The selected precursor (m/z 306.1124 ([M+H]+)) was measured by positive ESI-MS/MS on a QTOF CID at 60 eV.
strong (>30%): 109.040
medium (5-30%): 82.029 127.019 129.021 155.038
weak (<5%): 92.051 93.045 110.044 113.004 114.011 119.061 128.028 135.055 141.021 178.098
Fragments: 155.038 C7H8ClN2+, 109.040 C5H5N2O+, 82.029 C4H4NO+
Formula: C14H16ClN5O
Rdbe: 9
Smiles: Cc1[nH]ncc1C(=O)N1CCN(c2ccncc2Cl)CC1
Name: 1-(3-chloropyridin-4-yl)-4-(5-methyl-1H-pyrazole-4-carbonyl)piperazine
